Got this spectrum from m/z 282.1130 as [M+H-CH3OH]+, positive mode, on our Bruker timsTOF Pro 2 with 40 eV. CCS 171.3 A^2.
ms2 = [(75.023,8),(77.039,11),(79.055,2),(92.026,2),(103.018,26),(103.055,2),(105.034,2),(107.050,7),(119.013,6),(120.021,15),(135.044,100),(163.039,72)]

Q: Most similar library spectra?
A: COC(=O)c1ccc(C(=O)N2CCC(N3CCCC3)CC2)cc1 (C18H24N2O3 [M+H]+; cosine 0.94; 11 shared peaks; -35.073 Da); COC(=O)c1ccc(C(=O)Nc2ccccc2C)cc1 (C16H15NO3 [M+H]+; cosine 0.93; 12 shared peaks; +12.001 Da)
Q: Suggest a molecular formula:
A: C18H19NO4
Q: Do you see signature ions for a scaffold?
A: 77.039 = phenyl
Q: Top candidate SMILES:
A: COC(=O)c1cccc(C(=O)Nc2cccc(C(C)OC)c2)c1
